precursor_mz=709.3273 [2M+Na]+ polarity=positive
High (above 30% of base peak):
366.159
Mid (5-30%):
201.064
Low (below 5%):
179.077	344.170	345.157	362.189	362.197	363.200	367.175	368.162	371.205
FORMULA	C19H22FN3O2
INSTRUMENT	Bruker timsTOF Pro 2
COLLISION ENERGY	40 eV
CCS	280.0
